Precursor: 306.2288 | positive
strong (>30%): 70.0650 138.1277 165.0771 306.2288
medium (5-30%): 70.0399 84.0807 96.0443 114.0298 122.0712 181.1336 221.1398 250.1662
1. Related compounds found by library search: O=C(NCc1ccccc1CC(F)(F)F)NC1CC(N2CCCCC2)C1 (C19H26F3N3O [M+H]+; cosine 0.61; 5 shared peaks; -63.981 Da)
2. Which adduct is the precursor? [M+H]+
3. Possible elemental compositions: C16H27N5O (-0.1 ppm), C16H35NS2 (+1.4 ppm), C13H28FN5O2 (-3.9 ppm), C15H31NO5 (+4.3 ppm)
4. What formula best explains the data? C16H27N5O
5. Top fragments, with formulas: 165.0771 C7H9N4O+, 138.1277 C9H16N+, 70.0650 C4H8N+
6. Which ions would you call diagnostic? 84.0807 = tetrahydropyridinium (piperidine type)
7. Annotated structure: CC(C)(C)n1cnc(C(=O)NC2CC(N3CCCCC3)C2)n1
8. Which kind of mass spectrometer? Orbitrap ID-X
9. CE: stepped or merged NCE 20/45/60
